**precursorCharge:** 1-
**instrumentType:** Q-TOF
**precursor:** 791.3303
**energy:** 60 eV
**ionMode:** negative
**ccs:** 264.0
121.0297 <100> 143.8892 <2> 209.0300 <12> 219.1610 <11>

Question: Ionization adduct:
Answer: [2M-H]-
Question: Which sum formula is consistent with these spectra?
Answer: C22H24N2O5
Question: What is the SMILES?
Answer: CCOc1ccccc1N1CC(C(=O)N2CCOc3cc(O)ccc3C2)CC1=O
